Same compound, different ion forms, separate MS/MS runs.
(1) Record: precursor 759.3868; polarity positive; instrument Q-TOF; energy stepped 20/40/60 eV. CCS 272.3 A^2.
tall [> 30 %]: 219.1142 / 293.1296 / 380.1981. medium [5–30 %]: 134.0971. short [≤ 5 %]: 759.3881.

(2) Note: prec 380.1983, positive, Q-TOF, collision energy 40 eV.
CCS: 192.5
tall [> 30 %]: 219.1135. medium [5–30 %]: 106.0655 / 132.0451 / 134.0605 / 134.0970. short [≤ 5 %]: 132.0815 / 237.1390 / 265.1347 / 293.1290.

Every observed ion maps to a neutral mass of 379.1898 from 759.3868 as [2M+H]+; 379.1910 from 380.1983 as [M+H]+.
formula	C22H25N3O3
fragments	from the [2M+H]+ precursor, 380.1981 C22H26N3O3+, 293.1296 C18H17N2O2+, 219.1142 C12H15N2O2+, 134.0971 C9H12N+
smiles	CC1Cc2ccccc2N1C(=O)CNc1cccc(C(=O)N2CCOCC2)c1
